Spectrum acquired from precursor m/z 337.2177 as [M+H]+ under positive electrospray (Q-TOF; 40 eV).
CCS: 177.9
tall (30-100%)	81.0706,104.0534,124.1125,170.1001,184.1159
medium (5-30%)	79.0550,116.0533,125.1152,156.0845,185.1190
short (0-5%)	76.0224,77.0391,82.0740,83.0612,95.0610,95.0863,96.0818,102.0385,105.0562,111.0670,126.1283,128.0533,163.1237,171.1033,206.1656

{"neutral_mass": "336.2096", "precursor_ion": "C16H29N6S+", "fragments": "184.1159 C10H18NS+; 170.1001 C9H16NS+; 124.1125 C8H14N+; 104.0534 C4H10NS+; 81.0706 C6H9+", "formula": "C16H28N6S", "rdbe": "6", "groups": "secondary amine, tertiary amine, thioether", "smiles": "CC(NCC1(N2CCSCC2)CCCC1)c1nnnn1C1CC1"}
